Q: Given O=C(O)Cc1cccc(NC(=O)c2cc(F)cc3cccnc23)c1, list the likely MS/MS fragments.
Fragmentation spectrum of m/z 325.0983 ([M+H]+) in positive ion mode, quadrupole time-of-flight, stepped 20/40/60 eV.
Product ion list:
126.034:132 146.041:468 154.041:32 174.036:999 192.046:32 279.093:29 307.088:112 325.099:147
Ion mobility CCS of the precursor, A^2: 176.9
